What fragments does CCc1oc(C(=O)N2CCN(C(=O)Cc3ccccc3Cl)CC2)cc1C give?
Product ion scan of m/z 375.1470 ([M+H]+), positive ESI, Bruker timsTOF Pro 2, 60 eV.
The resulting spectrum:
77.0384	3	C6H5+
79.0541	11	C6H7+
81.0698	16	C6H9+
89.0385	5	C7H5+
94.0412	3
98.9997	2
122.0361	5
125.0155	40	C7H6Cl+
137.0601	100	C8H9O2+
